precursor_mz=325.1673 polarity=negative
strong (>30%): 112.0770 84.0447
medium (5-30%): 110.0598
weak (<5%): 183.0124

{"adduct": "[M-H]-", "neutral_mass": "326.1743", "formula": "C18H22N4O2", "fragments": "112.0770 C6H10NO-; 110.0598 C6H8NO-; 84.0447 C4H6NO-", "rdbe": "10", "smiles": "CNC(=O)C1(C(=O)N(C)Cc2nc(-c3ccccc3)c[nH]2)CCC1", "instrument": "Bruker timsTOF Pro 2", "collision_energy": "60 eV", "ccs": "181.2"}
